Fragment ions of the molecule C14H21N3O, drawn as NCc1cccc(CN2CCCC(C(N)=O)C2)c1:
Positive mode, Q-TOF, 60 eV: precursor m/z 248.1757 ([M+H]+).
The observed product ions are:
+++ (above 30% of base peak): 77.039 91.055 103.055. ++ (5-30%): 120.081 79.055 119.073 80.050 105.070 93.070 118.066 81.058 105.058.
